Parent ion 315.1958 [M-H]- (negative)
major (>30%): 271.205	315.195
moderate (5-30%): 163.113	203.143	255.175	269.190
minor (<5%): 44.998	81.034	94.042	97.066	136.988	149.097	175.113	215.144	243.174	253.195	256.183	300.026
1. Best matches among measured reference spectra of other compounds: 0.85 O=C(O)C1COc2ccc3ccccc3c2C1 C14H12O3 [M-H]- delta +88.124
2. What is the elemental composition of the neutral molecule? C20H28O3
3. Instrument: Orbitrap ID-X
4. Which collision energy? 45% (normalized)
